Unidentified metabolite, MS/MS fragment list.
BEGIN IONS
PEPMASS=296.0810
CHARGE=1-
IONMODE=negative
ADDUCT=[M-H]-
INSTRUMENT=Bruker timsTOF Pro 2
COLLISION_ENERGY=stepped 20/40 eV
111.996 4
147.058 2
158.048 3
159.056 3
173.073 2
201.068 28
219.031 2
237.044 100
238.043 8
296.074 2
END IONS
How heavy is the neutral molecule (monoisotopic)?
297.0880
Formula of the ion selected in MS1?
C13H15ClN3O3-
Peak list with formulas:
237.044 C11H10ClN2O2-; 201.068 C11H9N2O2-; 111.996 C5H3ClN-
Ion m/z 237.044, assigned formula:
C11H10ClN2O2-
Seeing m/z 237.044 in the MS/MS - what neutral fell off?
C2H5NO
Formula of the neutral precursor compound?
C13H16ClN3O3
In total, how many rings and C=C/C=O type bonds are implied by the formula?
7
Annotated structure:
NC(=O)CC1(O)CCCN(C(=O)c2cncc(Cl)c2)C1
